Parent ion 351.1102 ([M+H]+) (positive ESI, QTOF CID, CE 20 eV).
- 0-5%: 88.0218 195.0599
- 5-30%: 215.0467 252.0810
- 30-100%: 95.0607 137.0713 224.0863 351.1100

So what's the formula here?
C13H17F3N4O2S
What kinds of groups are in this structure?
amide, thioether, pyrazole, trifluoromethyl
Compound:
3-[3-(1-methyl-1H-pyrazol-4-yl)propanoyl]-N-(2,2,2-trifluoroethyl)-1,3-thiazolidine-4-carboxamide
Annotation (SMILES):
Cn1cc(CCC(=O)N2CSCC2C(=O)NCC(F)(F)F)cn1
